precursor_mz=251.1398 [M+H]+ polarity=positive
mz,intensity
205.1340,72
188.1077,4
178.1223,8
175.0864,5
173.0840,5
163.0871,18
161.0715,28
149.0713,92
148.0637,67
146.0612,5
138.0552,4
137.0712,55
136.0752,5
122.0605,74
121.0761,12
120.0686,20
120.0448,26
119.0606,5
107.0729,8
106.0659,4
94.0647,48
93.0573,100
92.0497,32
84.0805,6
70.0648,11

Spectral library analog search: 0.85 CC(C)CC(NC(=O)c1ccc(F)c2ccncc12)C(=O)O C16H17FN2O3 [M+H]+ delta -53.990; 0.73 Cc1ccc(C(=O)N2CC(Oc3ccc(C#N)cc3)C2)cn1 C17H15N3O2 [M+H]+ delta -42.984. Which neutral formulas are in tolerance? C10H19FN2O4 (-1.4 ppm), C13H18N2O3 (+3.1 ppm), C11H20F2N2S (+4.0 ppm), C12H23ClO3 (-4.2 ppm), C7H19N6O2P (+7.2 ppm); 9 CHNOPSFCl formulas within 10 ppm. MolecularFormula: C13H18N2O3. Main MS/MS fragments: 205.1340 C12H17N2O+; 149.0713 C8H9N2O+; 148.0637 C8H8N2O+; 122.0605 C7H8NO+; 93.0573 C6H7N+. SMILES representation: Cc1cncc(C(=O)NC(CC(C)C)C(=O)O)c1. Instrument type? Bruker timsTOF Pro 2. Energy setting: 40 eV. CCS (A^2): 166.6.
